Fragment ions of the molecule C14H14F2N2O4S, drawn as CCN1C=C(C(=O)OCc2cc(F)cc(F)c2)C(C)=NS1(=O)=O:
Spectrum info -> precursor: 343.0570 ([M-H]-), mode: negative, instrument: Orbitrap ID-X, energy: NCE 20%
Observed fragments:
77.9649 (71);
113.0202 (4);
137.0713 (6);
152.0583 (7);
236.0519 (27);
251.0630 (3);
279.0940 (5);
343.0559 (100)
